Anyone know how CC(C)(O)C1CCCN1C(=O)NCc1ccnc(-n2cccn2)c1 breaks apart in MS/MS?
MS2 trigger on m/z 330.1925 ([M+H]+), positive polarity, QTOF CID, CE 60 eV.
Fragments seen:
'82.0655','9'(C5H8N+) '84.0813','36'(C5H10N+) '90.0343','4'(C6H4N+) '95.0858','11'(C7H11+) '96.0813','53'(C6H10N+) '97.0888','48'(C6H11N+) '105.0454','4'(C6H5N2+) '110.0968','3'(C7H12N+) '112.1123','100'(C7H14N+) '117.0576','9' '130.0651','8' '131.0608','11' '131.0734','6' '133.0399','10'(C7H5N2O+) '146.0722','3'(C8H8N3+) '157.0632','3' '158.0717','6'(C9H8N3+) '159.0794','15' '173.0824','3'(C9H9N4+) '201.0777','24'(C10H9N4O+)
Collision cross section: 169.0
